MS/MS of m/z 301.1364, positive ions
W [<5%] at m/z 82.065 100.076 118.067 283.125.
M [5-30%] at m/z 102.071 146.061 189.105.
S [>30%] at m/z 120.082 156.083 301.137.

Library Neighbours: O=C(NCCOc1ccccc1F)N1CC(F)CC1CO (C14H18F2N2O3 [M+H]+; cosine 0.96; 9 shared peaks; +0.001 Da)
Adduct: [M+H]+
Formula: C14H18F2N2O3
Smiles: O=C(NCCOc1cccc(F)c1)N1CC(F)CC1CO
Instrument: Bruker timsTOF Pro 2
Collision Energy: 20 eV
Ccs: 168.5
